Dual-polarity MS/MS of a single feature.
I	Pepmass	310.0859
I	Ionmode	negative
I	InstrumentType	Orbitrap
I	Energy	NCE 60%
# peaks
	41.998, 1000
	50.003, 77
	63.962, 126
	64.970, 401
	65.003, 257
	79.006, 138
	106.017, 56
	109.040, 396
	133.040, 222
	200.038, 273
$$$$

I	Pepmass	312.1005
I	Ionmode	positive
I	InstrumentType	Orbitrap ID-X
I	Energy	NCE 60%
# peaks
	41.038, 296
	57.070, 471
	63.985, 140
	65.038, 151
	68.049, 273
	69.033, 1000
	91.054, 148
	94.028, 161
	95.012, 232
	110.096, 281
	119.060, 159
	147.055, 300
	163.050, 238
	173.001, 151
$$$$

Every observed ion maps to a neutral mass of 311.0932 from 310.0859 as [M-H]-, 311.0932 from 312.1005 as [M+H]+.
{"formula": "C13H17N3O4S", "fragments": "from the [M+H]+ precursor, 163.050 C8H7N2O2+, 147.055 C8H7N2O+, 69.033 C4H5O+, 57.070 C4H9+, 41.038 C3H5+", "smiles": "CC(C)CNS(=O)(=O)c1ccc(-c2nnc(C3CC3)o2)o1", "name": "5-(5-CYCLOPROPYL-1,3,4-OXADIAZOL-2-YL)-N-(2-METHYLPROPYL)FURAN-2-SULFONAMIDE"}
